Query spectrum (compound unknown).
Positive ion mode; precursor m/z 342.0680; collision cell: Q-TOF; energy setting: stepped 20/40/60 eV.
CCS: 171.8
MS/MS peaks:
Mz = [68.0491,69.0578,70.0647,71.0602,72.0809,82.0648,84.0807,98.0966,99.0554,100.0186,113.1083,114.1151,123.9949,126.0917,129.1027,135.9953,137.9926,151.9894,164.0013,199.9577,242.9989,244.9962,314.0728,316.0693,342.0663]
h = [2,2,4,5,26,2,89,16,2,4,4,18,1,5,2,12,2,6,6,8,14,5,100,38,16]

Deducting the [M+H]+ adduct from the precursor gives 342.0680 - 1.0073 = 341.0607 Da.
Accurate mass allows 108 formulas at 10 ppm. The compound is C14H16ClN3O3S (+1.9 ppm, 8 rings plus double bonds).
Fragments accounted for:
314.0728 C13H17ClN3O2S+, loss of carbon monoxide (CO)
114.1151 C6H14N2+, loss of C8H3ClNO3S
98.0966 C6H12N+, loss of C8H5ClN2O3S
84.0807 C5H10N+, loss of C9H7ClN2O3S
72.0809 C4H10N+, loss of C10H7ClN2O3S
Portions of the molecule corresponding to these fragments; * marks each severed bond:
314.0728 *NCCN(C(*)CCC)S(=O)(=O)c1ccc(Cl)cc1C#N
In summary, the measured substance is N1(S(=O)(=O)c2ccc(Cl)cc2C#N)CCNC(=O)C1CCC, of composition C14H16ClN3O3S.
